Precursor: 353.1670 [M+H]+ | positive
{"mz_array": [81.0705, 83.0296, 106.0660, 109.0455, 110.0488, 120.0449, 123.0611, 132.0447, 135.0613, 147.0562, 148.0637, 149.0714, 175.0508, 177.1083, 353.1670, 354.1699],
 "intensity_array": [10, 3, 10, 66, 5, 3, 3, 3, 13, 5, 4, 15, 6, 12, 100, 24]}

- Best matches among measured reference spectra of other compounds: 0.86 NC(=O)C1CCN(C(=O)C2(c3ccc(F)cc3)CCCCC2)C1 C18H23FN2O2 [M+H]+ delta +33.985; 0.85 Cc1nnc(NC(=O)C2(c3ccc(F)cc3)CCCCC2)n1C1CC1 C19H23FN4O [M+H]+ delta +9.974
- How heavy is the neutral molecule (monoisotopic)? 352.1587
- What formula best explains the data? C21H21FN2O2
- Proposed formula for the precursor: C21H22FN2O2+
- What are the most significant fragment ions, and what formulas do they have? 177.1083 C12H14F+; 175.0508 C9H7N2O2+; 149.0714 C8H9N2O+; 135.0613 C9H8F+; 132.0447 C8H6NO+; 109.0455 C7H6F+; 81.0705 C6H9+
- Key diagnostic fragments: 109.0455 = fluorobenzyl
- Proposed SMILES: C1(=O)NCc2ccc(NC(=O)C3(c4cccc(F)c4)CCCCC3)cc21
- What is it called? 1-(3-fluorophenyl)-N-(3-oxo-2,3-dihydro-1H-isoindol-5-yl)cyclohexane-1-carboxamide
- MS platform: Bruker timsTOF Pro 2
- Which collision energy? stepped 20/40/60 eV
- CCS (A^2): 194.7
